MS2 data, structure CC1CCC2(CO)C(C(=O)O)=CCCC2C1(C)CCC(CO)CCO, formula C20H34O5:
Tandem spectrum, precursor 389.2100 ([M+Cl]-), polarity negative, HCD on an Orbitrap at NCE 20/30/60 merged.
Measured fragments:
LARGE (30-100%): [353.2308]
MEDIUM (5-30%): [173.0448]
SMALL (0-5%): [179.0344	135.0449	389.2105	279.2312	351.2154	323.2209]
